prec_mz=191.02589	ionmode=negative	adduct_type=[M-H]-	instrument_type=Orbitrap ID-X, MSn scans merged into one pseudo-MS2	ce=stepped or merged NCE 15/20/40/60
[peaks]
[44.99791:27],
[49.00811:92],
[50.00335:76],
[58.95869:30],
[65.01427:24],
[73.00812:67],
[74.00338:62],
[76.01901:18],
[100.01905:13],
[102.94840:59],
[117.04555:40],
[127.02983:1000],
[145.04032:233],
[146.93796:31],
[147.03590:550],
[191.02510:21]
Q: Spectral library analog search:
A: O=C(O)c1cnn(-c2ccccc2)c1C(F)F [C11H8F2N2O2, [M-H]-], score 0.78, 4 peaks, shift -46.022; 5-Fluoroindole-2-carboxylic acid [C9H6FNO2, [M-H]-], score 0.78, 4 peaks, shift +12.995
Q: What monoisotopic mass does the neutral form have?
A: 192.0335
Q: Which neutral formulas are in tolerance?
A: C9H5FN2O2 (-1.8 ppm), C4H6ClFN6 (+2.7 ppm), C12H4N2O (+4.2 ppm), C10H9O2P (-4.4 ppm)
Q: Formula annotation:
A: C9H5FN2O2
Q: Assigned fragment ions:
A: 147.03590 C8H4FN2-, 127.02983 C8H3N2-
Q: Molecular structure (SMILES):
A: O=C(O)c1cc2nccnc2cc1F
